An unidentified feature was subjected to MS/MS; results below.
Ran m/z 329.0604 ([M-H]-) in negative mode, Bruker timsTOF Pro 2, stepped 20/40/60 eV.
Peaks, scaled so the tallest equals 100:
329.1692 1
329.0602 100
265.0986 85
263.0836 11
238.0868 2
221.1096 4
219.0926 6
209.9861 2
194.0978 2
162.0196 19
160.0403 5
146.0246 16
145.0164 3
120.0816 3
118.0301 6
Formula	C16H14N2O4S
Smiles	c1(C)ccc(C)cc1NS(=O)(=O)c1ccc2c(c1)C(=O)NC2=O
Name	N-(2,5-dimethylphenyl)-1,3-dioxo-2,3-dihydro-1H-isoindole-5-sulfonamide
